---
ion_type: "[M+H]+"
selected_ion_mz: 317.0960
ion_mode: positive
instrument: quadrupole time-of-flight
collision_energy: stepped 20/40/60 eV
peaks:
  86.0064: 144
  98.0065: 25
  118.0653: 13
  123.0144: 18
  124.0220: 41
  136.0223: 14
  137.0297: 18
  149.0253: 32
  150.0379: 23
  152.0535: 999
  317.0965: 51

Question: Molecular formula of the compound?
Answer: C16H16N2O3S
Question: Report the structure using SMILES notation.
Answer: O=C(O)c1ccc(C(=O)NC2(c3nccs3)CCCC2)cc1
